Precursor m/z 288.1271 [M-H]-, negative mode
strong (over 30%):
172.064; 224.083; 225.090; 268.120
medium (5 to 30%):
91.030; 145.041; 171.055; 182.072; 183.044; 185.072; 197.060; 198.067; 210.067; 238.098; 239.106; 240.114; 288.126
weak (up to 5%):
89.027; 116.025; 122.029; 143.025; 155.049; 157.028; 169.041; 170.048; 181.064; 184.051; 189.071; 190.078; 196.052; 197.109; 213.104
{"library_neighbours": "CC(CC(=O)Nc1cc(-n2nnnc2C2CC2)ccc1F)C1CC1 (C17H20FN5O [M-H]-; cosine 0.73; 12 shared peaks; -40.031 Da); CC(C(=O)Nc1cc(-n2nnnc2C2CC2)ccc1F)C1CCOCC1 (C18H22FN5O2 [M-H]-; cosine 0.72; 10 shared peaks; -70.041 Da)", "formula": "C14H16FN5O", "fragments": "268.120 C14H14N5O-", "smiles": "CC(C)C(=O)Nc1cc(-n2nnnc2C2CC2)ccc1F", "instrument": "Bruker timsTOF Pro 2", "collision_energy": "stepped 20/40/60 eV"}
